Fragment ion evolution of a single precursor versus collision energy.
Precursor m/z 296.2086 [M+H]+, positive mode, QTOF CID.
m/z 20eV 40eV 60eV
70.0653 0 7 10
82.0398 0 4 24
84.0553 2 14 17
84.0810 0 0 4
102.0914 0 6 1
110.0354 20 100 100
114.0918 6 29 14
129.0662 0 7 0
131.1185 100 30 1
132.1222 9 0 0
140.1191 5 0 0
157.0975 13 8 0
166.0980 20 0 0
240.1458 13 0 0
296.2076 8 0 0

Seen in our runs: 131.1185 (C6H15N2O+) tops the low-energy scan, 110.0354 (C4H4N3O+) tops the high-energy scan.
Formula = C14H25N5O2
Smiles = CC(C)(C)n1nccc1NC(=O)NCC1CNCCCO1
